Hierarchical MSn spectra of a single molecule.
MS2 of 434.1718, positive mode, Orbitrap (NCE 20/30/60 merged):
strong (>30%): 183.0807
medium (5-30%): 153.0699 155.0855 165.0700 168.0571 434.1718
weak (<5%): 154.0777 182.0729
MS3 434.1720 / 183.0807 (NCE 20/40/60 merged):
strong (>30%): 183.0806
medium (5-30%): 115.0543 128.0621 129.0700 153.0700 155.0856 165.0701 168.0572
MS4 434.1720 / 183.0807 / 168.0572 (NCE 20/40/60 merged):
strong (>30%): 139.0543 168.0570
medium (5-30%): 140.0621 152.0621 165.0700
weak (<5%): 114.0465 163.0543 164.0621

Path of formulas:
C24H24N3O5+, minus C11H13N3O4 gives C13H11O+, minus CH3 gives C12H8O+
- Precursor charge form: [M+H]+
- Candidate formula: C24H23N3O5
- Identify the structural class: Diphenylethers
- Structure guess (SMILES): c1ccccc1Oc1cccc(CN2CCN(C(=O)Oc3ccc([N+](=O)[O-])cc3)CC2)c1
